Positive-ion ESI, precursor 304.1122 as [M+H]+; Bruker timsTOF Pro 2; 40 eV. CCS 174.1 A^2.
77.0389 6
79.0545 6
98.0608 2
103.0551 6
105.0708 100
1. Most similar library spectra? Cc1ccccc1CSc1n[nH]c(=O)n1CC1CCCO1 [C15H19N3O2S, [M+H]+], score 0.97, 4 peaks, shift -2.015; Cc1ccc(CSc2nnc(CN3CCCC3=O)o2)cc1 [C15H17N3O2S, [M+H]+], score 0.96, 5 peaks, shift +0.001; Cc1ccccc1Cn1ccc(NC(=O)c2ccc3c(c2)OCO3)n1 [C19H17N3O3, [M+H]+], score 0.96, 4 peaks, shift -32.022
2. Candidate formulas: C9H16F3N3O5 (+2.4 ppm), C15H17N3O2S (+2.6 ppm), C17H15F2NO2 (-7.1 ppm); 44 CHNOPSFCl formulas within 10 ppm
3. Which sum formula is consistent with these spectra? C15H17N3O2S
4. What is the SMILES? Cc1cccc(CSc2nnc(CN3CCCC3=O)o2)c1
